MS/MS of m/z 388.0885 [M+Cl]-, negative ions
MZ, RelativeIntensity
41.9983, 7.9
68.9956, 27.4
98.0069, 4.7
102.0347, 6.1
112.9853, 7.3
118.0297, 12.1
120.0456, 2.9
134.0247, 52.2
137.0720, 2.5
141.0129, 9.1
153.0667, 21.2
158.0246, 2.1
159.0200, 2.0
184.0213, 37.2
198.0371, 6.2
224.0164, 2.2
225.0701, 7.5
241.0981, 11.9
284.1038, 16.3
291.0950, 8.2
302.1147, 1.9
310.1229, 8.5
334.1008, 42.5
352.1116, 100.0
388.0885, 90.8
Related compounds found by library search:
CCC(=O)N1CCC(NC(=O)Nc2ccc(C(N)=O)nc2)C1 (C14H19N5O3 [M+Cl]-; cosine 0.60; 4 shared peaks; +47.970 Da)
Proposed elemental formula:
C16H17F2N3O4
State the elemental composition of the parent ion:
C16H17ClF2N3O4-
Fragmentation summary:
352.1116 C16H16F2N3O4-; 334.1008 C16H14F2N3O3-; 284.1038 C15H14N3O3-; 241.0981 C14H13N2O2-; 184.0213 C8H4F2NO2-; 153.0667 C7H9N2O2-; 134.0247 C7H4NO2-; 118.0297 C7H4NO-
Canonical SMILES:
NC(=O)C1(NC(=O)CN2C(=O)C(F)(F)Oc3ccccc32)CCCC1
Instrument:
Orbitrap ID-X, MSn scans merged into one pseudo-MS2
Which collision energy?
merged NCE 15/20/40/60
